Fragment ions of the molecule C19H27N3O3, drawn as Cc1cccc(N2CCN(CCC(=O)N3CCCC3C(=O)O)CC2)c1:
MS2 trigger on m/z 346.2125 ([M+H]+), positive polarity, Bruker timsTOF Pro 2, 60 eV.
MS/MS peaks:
(70.066,271)|(91.055,585)|
(105.071,37)|(107.074,30)|
(117.058,36)|(118.066,999)|
(130.066,55)|(131.071,144)|
(132.080,32)|(146.097,746)|
(158.097,36)|(159.092,96)|
(173.108,79)|(174.116,501)|
(188.131,45)|(189.139,56)
